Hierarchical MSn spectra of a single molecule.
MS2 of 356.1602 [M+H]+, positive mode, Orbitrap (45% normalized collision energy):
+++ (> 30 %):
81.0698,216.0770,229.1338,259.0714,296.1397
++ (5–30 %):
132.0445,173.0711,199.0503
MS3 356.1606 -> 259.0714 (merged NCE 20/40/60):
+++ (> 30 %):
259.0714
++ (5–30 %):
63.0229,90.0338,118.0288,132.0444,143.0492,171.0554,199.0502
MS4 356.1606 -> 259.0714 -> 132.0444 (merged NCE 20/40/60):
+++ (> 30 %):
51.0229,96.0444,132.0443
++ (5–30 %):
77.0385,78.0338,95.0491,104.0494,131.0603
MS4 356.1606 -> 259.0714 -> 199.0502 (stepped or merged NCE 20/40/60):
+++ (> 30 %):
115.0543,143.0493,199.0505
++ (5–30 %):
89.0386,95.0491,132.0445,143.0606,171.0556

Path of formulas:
C19H22N3O4+ -(C6H11N)-> C13H11N2O4+ -(C2H4O2)-> C11H7N2O2+
Question: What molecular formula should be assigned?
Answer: C19H21N3O4
Question: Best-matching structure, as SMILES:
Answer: COC(=O)Cc1cc(=O)n(-c2ccc(C(=O)N3C4CCC3CC4)cc2)[nH]1
